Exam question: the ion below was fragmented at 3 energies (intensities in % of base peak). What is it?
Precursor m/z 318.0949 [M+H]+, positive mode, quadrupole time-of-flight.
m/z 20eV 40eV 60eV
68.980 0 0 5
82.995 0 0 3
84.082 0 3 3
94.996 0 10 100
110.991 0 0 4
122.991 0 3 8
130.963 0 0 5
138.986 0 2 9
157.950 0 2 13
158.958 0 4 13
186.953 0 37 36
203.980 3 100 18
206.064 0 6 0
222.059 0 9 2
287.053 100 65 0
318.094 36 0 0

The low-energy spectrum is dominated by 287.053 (C11H15N2O3S2+), the high-energy spectrum by 94.996 (C5H3S+).
Question: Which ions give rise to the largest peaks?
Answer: 287.053 C11H15N2O3S2+, 203.980 C6H6NO3S2+, 186.953 C6H3O3S2+, 158.958 C5H3O2S2+, 94.996 C5H3S+
Question: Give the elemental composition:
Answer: C12H19N3O3S2
Question: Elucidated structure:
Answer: CNCC1CCCN1C(=O)c1cc(S(N)(=O)=O)c(C)s1
